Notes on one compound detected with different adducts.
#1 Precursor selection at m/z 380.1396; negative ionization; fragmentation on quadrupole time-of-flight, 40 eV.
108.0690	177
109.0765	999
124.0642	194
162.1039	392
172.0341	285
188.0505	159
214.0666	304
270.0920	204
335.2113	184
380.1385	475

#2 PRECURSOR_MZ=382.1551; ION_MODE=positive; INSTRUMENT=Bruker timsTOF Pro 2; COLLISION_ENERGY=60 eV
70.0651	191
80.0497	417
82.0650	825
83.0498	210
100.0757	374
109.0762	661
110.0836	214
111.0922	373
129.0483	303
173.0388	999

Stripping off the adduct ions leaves 381.1469 from 380.1396 as [M-H]-, 381.1478 from 382.1551 as [M+H]+.
FORMULA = C16H23N5O4S
FRAGMENTS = from the [M-H]- precursor, 270.0920 C11H16N3O3S-; 162.1039 C9H12N3-; 109.0765 C6H9N2-; 108.0690 C6H8N2-
SMILES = C(NS(=O)(=O)c1c[nH]c(C(C)C)n1)C1CCC(c2nc(C3CC3)no2)O1
